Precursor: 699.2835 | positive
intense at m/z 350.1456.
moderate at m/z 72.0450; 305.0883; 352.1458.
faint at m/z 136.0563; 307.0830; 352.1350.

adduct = [2M+H]+
formula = C16H20FN5OS
rdbe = 9
smiles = CN(C)C(=O)N1CCN(c2nnc(Cc3ccccc3F)s2)CC1
name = 4-{5-[(2-fluorophenyl)methyl]-1,3,4-thiadiazol-2-yl}-N,N-dimethylpiperazine-1-carboxamide
instrument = Bruker timsTOF Pro 2
collision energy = 20/40/60 eV combined
ccs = 256.9
